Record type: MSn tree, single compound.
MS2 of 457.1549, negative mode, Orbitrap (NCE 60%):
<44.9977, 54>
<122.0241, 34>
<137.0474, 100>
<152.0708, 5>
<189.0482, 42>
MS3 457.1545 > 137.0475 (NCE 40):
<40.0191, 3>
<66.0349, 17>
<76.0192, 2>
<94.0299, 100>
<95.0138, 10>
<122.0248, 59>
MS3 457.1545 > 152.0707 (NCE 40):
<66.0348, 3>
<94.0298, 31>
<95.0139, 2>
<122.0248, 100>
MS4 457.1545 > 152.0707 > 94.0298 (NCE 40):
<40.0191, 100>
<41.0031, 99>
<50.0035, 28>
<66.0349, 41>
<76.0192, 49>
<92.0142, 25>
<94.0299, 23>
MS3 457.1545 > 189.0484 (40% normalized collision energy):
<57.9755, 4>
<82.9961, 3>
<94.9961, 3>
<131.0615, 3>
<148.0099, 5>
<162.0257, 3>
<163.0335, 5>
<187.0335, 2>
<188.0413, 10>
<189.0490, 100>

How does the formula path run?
C22H25N4O5S- -(C14H15N3O3S)-> C8H10NO2- -(C3H6O)-> C5H4NO-
C22H25N4O5S- -(C12H16N2O5)-> C10H9N2S-
Adduct	[M+HCOO]-
Formula	C21H24N4O3S
Smiles	COc1cccc(NC(=O)NCCn2nc(-c3ccsc3)cc2C2CC2)c1OC
